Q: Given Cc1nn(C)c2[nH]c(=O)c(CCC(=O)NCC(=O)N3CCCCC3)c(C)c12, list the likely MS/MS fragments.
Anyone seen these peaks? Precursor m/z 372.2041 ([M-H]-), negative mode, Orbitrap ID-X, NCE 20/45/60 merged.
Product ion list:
m (5 to 30%): [98.024 [C4H4NO2-] 176.083 [C9H10N3O-] 188.083 [C10H10N3O-] 202.098 [C11H12N3O-] 215.070 [C11H9N3O2-] 243.125 [C13H15N4O-]]
s (over 30%): [230.094 [C12H12N3O2-] 372.204 [C19H26N5O3-]]
